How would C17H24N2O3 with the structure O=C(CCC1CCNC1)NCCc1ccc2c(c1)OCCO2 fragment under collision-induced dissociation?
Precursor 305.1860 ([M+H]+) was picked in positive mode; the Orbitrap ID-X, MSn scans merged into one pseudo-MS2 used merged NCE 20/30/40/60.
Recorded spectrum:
82.065 : 1.000
126.091 : 0.994
305.186 : 0.569
163.075 : 0.354
91.054 : 0.182
180.102 : 0.180
65.038 : 0.099
67.042 : 0.065
80.049 : 0.035
119.049 : 0.031
68.049 : 0.028
69.057 : 0.021
55.054 : 0.020
